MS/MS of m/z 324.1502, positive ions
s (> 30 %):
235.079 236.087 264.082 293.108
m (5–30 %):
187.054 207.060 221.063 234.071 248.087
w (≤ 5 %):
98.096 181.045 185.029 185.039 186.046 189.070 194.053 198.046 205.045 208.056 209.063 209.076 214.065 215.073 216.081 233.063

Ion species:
[M+H]+
What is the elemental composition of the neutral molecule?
C19H18FN3O
Assign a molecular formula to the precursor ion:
C19H19FN3O+
What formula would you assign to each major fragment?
293.108 C18H14FN2O+; 264.082 C17H11FNO+; 248.087 C17H11FN+; 236.087 C16H11FN+; 235.079 C16H10FN+; 234.071 C16H9FN+; 221.063 C15H8FN+; 207.060 C15H8F+
Substructures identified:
lactam, secondary amine, benzene ring, indole, aryl fluoride
Deduced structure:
CNCc1ccc(-c2[nH]c3cc(F)cc4c3c2CCNC4=O)cc1
Proposed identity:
Rucaparib
Instrument:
Orbitrap ID-X, MSn scans merged into one pseudo-MS2
CE:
stepped or merged NCE 15/20/30/40/60
